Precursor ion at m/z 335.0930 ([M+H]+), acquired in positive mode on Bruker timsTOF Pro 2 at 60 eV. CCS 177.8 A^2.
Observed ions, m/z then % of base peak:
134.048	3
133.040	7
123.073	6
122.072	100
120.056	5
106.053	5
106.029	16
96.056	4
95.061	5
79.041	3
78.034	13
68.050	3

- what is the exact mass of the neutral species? 334.0848
- Elemental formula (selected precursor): C13H15N6O3S+
- Top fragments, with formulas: 133.040 C7H5N2O+, 122.072 C6H8N3+, 120.056 C6H6N3+, 106.053 C6H6N2+, 95.061 C5H7N2+
- Label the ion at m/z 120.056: C6H6N3+
- Product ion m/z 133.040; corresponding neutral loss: C6H10N4O2S
- Molecular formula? C13H14N6O3S
- Calculate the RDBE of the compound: 10
- Substructures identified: sulfonamide, pyridine
- Enter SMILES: C1CCC(NS(=O)(=O)c2cnc3onc(C)c3c2)c2ncnn21
